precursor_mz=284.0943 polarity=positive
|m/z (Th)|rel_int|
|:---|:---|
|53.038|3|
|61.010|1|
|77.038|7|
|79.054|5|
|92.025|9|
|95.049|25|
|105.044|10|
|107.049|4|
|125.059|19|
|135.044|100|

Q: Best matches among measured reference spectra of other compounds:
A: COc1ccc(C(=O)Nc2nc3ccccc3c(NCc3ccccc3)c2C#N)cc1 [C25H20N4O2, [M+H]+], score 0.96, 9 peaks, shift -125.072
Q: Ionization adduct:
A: [M+H]+
Q: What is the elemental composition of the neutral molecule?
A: C13H17NO4S
Q: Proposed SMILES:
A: COc1ccc(C(=O)NC(CCSC)C(=O)O)cc1
Q: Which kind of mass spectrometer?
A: Orbitrap ID-X
Q: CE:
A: NCE 60%
